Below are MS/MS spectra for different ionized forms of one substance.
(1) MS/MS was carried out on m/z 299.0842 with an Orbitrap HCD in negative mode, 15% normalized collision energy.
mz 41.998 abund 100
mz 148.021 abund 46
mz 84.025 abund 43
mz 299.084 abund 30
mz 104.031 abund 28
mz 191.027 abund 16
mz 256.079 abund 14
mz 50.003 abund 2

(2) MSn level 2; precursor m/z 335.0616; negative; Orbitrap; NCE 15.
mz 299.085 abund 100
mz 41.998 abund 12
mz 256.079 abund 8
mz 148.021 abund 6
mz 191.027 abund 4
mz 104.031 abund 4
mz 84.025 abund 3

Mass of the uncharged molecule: 300.0915 from 299.0842 as [M-H]-, 300.0922 from 335.0616 as [M+Cl]-.
Formula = C13H14F2N2O4
Fragments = from the [M+Cl]- precursor, 299.085 C13H13F2N2O4-; 256.079 C12H12F2NO3-; 148.021 C5H4F2NO2-; 104.031 C4H4F2N-; 41.998 CNO-
Smiles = NC(=O)C(F)(F)C1(O)CN(C(=O)OCc2ccccc2)C1
